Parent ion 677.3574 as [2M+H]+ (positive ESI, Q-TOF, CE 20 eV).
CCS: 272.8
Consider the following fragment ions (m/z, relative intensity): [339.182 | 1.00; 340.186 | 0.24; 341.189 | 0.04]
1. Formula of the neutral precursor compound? C19H22N4O2
